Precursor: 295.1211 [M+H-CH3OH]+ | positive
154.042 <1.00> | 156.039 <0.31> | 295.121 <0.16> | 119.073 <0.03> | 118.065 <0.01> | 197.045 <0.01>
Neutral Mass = 326.1397
Formula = C16H23ClN2O3
Fragments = 154.042 C8H9ClN+
Smiles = Clc1ccc(C(CNC(=O)NC2CCC(O)CC2)OC)cc1
Instrument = Bruker timsTOF Pro 2
Collision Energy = 20 eV
Ccs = 176.0
